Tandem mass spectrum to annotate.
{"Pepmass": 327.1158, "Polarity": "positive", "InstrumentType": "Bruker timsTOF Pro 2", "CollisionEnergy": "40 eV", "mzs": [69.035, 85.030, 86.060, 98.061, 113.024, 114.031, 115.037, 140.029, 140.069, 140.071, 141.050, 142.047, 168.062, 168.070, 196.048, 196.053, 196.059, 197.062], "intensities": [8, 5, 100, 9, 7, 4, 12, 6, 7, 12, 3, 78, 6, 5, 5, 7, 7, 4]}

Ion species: [M+H]+
What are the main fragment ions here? 142.047 C7H6F2N+; 115.037 C5H7O3+; 86.060 C4H8NO+
Can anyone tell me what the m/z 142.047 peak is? C7H6F2N+
Write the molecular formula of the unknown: C15H16F2N2O4
Functional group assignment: carboxylic acid, amide, lactam, benzene ring, aryl fluoride
Exam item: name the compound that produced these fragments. 4-{[1-(3,5-difluorophenyl)-5-oxopyrrolidin-3-yl]formamido}butanoic acid
Proposed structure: O=C(O)CCCNC(=O)C1CC(=O)N(c2cc(F)cc(F)c2)C1
